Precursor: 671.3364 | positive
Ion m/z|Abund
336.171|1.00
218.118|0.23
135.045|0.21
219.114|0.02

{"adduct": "[2M+H]+", "formula": "C20H21N3O2", "fragments": "336.171 C20H22N3O2+; 218.118 C13H16NO2+; 135.045 C8H7O2+", "smiles": "O=C(c1cccc(CO)c1)N1CCCC(n2cnc3ccccc32)C1", "name": "{3-[3-(1H-1,3-benzodiazol-1-yl)piperidine-1-carbonyl]phenyl}methanol", "instrument": "Bruker timsTOF Pro 2", "collision_energy": "20/40/60 eV combined", "ccs": "236.5"}
